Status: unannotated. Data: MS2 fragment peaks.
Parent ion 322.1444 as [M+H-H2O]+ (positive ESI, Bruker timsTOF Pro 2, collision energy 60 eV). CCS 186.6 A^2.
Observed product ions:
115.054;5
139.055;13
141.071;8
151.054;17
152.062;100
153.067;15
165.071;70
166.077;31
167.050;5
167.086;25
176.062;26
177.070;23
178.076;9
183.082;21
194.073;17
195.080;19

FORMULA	C20H21NO4
SMILES	CC(C)(CC(=O)Nc1cccc(-c2ccc3c(c2)CCO3)c1)C(=O)O
